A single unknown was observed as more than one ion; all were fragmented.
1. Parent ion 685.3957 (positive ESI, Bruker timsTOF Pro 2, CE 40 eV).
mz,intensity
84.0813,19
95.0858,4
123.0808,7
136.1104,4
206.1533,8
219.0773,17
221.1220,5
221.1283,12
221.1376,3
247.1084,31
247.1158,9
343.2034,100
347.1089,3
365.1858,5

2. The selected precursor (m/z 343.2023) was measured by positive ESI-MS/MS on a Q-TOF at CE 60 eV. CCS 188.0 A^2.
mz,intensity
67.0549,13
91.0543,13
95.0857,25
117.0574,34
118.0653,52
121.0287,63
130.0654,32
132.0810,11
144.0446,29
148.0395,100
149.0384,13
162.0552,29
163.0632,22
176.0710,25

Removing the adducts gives 342.1942 from 685.3957 as [2M+H]+; 342.1950 from 343.2023 as [M+H]+.
Q: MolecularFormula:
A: C20H26N2O3
Q: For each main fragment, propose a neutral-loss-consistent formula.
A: from the [2M+H]+ precursor, 343.2034 C20H27N2O3+; 247.1084 C13H15N2O3+; 221.1283 C12H17N2O2+; 219.0773 C11H11N2O3+; 84.0813 C5H10N+
Q: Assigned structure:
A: O=C(O)c1cccc(NC2CCN(C(=O)C(C3CC3)C3CC3)CC2)c1
